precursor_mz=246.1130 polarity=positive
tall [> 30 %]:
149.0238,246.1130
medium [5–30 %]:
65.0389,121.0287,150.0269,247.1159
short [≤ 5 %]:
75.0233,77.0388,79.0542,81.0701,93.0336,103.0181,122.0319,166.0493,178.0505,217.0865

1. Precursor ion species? [M+H]+
2. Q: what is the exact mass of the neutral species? 245.1052
3. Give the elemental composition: C14H15NO3
4. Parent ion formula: C14H16NO3+
5. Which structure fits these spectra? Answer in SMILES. C=C1CCN(C(=O)c2ccc(C(=O)O)cc2)CC1
6. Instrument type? Bruker timsTOF Pro 2
7. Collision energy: 20/40/60 eV combined
8. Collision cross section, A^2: 156.9
